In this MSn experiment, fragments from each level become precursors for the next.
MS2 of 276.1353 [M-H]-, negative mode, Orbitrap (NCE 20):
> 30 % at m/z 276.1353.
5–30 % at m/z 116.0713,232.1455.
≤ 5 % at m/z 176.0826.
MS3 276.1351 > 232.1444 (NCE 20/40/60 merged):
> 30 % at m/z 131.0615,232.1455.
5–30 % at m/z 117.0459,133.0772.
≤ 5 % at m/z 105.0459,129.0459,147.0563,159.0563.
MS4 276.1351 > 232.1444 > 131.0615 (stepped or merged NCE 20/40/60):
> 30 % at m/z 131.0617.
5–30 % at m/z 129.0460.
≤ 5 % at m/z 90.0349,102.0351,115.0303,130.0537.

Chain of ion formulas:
C14H18N3O3- -(CO2)-> C13H18N3O- -(C5H11NO)-> C8H7N2-
{"formula": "C14H19N3O3", "smiles": "O=C(O)CCCCNC(=O)C1CCc2ncncc2C1"}
